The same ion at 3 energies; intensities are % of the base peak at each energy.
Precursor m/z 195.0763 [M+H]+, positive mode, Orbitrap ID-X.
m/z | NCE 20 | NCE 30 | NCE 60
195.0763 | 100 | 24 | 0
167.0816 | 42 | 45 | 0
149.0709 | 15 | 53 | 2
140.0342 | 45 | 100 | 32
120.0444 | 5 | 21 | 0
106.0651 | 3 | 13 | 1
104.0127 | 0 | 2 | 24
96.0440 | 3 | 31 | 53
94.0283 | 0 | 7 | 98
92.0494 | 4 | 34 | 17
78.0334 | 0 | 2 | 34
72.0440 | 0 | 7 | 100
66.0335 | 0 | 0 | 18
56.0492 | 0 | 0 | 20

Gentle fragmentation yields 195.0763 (C9H11N2O3+) as the main ion, while stronger fragmentation makes 72.0440 (C3H6NO+) the main ion.
Fragmentation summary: 167.0816 C8H11N2O2+, 149.0709 C8H9N2O+, 120.0444 C7H6NO+, 104.0127 C6H2NO+, 96.0440 C5H6NO+, 94.0283 C5H4NO+, 92.0494 C6H6N+, 78.0334 C5H4N+. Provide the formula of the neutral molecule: C9H10N2O3. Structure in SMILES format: c1ccc(C(=O)N(C)C)nc1C(=O)O. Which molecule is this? 6-(dimethylcarbamoyl)pyridine-2-carboxylic acid.
